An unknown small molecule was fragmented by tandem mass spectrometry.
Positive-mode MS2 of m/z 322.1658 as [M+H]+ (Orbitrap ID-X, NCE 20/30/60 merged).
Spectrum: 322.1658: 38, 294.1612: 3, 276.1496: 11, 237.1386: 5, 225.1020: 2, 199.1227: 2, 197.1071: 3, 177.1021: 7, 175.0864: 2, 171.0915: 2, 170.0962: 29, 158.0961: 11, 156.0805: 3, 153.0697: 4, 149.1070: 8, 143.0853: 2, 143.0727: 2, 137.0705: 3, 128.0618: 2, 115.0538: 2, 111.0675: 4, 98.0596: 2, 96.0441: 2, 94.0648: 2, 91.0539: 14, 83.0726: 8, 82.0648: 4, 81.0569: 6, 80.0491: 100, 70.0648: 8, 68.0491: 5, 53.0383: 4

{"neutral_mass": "321.1590", "formula": "C18H19N5O", "rdbe": "12", "smiles": "O=C(Cn1cccc1)N1CCC(n2cc(-c3ccccc3)nn2)C1"}
